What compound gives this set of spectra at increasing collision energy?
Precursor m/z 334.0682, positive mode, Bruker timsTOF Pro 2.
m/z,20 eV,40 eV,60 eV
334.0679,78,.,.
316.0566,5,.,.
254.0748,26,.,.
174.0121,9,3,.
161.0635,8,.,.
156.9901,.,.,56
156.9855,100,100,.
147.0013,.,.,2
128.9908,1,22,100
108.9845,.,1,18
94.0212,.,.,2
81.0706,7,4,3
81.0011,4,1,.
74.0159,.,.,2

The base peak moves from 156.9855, C7H3ClFO+, at the lowest energy to 128.9908, C6H3ClF+, at the highest.
ADDUCT: [M+H]+
FRAGMENTS: 254.0748 C13H14ClFNO+, 156.9855 C7H3ClFO+, 128.9908 C6H3ClF+
FORMULA: C14H17ClFNO3S
SMILES: CS(=O)(=O)C1CCCCC1NC(=O)c1ccc(Cl)c(F)c1
